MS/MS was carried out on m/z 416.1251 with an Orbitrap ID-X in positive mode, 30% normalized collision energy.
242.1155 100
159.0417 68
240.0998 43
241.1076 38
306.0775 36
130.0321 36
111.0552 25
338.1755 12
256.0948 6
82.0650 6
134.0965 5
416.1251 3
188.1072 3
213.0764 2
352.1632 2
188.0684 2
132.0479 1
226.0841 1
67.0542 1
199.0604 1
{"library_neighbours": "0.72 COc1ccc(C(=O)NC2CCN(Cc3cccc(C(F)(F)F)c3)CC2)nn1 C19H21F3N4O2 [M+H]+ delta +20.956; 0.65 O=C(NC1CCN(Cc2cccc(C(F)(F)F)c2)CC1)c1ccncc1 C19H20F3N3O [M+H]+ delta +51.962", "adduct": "[M+H]+", "formula": "C18H20F3N3O3S", "smiles": "Cc1ccc(OCC2CCN(S(=O)(=O)Cc3cccc(C(F)(F)F)c3)C2)nn1", "name": "3-methyl-6-[(1-{[3-(trifluoromethyl)phenyl]methanesulfonyl}pyrrolidin-3-yl)methoxy]pyridazine"}
